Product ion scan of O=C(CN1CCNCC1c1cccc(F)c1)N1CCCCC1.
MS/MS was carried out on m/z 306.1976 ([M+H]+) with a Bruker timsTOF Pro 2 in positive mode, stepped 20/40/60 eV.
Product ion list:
84.0686   98, 98.0972   121, 109.0457   100, 147.0615   128, 150.0722   155, 164.0879   272, 193.1144   963, 306.1984   999
Collision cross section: 169.7
